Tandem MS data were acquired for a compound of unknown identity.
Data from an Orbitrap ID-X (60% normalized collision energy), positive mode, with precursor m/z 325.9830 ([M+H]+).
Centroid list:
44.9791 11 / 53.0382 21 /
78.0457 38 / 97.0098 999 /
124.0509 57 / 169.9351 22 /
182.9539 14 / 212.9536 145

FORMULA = C13H12BrNO2S
SMILES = COc1ccc(Br)c(C(=O)NCc2ccsc2)c1
